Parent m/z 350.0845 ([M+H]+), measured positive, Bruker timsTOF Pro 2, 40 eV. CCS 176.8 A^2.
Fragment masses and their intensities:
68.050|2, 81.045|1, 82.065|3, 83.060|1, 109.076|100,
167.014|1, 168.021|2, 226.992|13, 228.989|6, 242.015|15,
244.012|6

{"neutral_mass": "349.0764", "precursor_ion": "C15H17ClN5OS+", "fragments": "242.015 C9H9ClN3OS+, 226.992 C8H6ClN3OS+, 109.076 C6H9N2+", "formula": "C15H16ClN5OS", "rdbe": "10", "groups": "methoxy; thioether; benzene ring; pyrazole; aryl chloride", "smiles": "COc1ccc(Cl)cc1-c1nnc(SCCc2ccnn2C)[nH]1"}
